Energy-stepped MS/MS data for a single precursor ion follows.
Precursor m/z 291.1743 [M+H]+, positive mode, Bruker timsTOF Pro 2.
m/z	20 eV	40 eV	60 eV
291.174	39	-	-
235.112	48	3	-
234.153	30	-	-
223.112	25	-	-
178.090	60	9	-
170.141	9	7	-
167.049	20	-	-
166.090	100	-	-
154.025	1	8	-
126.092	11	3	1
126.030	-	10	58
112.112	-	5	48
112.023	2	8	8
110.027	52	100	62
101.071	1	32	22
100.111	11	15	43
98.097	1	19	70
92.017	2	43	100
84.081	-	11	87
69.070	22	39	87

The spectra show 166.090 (C6H16NO2S+) as the strongest signal at low energy, with 92.017 (C2H6NOS+) taking its place at high energy.
Formula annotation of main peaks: 235.112 C9H19N2O3S+; 223.112 C8H19N2O3S+; 167.049 C4H11N2O3S+; 166.090 C6H16NO2S+; 126.092 C7H12NO+; 110.027 C2H8NO2S+; 101.071 C4H9N2O+; 100.111 C6H14N+
Elemental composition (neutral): C13H26N2O3S
Any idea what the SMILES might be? CC(C1CC1)N(C)C(=O)NCCS(=O)(=O)C(C)(C)C
